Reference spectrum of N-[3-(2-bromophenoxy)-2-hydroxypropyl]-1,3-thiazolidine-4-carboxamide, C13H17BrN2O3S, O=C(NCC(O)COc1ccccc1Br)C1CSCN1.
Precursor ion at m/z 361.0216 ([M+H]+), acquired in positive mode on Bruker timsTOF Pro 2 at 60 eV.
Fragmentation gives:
69.043 3 C3H5N2+
78.045 7 C6H6+
88.021 100 C3H6NS+
91.056 3 C7H7+
106.040 2 C7H6O+
120.053 3
131.049 45 C9H7O+
132.058 13 C9H8O+
154.948 5 C6H4Br+
Ion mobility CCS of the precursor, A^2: 171.5
